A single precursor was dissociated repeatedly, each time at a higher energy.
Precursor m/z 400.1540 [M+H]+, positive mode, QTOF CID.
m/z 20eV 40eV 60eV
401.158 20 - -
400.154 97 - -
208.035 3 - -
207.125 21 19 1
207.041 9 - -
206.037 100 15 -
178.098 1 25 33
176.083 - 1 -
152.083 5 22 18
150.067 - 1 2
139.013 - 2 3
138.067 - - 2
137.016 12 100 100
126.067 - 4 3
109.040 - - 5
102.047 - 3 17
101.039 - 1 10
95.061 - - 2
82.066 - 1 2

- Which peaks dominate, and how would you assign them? 206.037 C11H9ClNO+, 178.098 C9H12N3O+
- Proposed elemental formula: C20H22ClN5O2
- Assigned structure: C1CN(Cc2nc(C)c(-c3ccc(Cl)cc3)o2)CCN1c1nccc(OC)n1
